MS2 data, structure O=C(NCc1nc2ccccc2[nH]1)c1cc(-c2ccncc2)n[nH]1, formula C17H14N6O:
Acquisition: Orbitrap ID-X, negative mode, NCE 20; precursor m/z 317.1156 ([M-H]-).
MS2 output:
  172.0508,0.158 "C9H6N3O-"
  187.0616,0.088 "C9H7N4O-"
  317.1146,1.000 "C17H13N6O-"
